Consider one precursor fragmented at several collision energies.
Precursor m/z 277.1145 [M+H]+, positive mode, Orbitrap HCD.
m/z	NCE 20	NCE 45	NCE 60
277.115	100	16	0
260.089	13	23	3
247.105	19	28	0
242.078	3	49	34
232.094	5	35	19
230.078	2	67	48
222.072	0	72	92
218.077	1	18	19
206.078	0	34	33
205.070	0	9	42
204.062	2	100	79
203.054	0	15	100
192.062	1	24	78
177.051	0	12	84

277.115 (C15H15F2N2O+) is most intense at low collision energy but is overtaken by 203.054 (C12H7F2N+) at high collision energy.
formula: C15H14F2N2O
smiles: c1ncc(-c2cc(F)cc(F)c2)cc1C1OCCC1N
